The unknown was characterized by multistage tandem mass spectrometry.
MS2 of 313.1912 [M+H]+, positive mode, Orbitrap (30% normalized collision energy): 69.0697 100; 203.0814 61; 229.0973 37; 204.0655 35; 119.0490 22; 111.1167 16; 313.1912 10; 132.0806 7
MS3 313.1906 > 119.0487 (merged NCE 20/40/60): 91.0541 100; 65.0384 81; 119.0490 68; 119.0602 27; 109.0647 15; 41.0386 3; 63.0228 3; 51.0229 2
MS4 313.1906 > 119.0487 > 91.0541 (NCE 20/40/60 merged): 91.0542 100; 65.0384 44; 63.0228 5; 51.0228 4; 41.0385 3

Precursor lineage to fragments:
C19H25N2O2+ -(C11H18N2O)-> C8H7O+ -(CO)-> C7H7+
- Formula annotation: C19H24N2O2
- Compound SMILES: c1(-c2ccc(C)cc2)cc(C(=O)N2C(C)CC(C)CC2C)no1
